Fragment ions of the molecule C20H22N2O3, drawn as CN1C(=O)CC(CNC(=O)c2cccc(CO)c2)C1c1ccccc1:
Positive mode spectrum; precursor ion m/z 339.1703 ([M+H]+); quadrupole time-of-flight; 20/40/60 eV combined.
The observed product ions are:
{135.0451, 1.00}, {119.0500, 0.70}, {89.0391, 0.70}, {91.0549, 0.22}, {176.1079, 0.21}, {107.0499, 0.17}, {321.1603, 0.12}, {81.0453, 0.10}, {186.0921, 0.10}, {123.0929, 0.08}, {339.1710, 0.08}, {172.0765, 0.04}
CCS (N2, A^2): 182.5
